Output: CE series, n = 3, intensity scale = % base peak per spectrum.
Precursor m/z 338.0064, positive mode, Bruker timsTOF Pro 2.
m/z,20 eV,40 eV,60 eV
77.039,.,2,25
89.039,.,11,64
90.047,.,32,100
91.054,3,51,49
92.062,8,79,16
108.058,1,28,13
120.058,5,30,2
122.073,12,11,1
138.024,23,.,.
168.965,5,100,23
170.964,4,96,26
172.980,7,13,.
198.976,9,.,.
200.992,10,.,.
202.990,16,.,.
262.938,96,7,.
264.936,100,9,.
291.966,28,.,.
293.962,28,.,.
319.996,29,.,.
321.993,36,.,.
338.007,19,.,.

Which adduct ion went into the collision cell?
[M+H]+
Annotate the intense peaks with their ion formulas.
319.996 C11H15BrNO3S+, 291.966 C9H11BrNO3S+, 262.938 C8H8BrO3S+, 200.992 C8H10BrO+, 168.965 C7H6Br+, 138.024 C3H8NO3S+, 122.073 C8H10O+, 120.058 C8H8O+
Which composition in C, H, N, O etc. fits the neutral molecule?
C11H16BrNO4S
Identify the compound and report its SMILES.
COc1cc(C)c(Br)cc1S(=O)(=O)NCCCO
